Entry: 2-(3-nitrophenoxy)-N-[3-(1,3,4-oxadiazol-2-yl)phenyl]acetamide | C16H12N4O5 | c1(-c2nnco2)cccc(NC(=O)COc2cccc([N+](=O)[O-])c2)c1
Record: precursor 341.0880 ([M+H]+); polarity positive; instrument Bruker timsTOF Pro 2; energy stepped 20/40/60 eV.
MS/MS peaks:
BEGIN PEAKS
94.0419 6
104.0500 11
105.0575 5
121.0531 6
131.0613 4
132.0452 8
133.0528 7
152.0352 4
159.0560 4
160.0404 18
161.0594 3
174.0671 11
202.0621 33
299.0671 11
313.0929 3
341.0885 100
END PEAKS
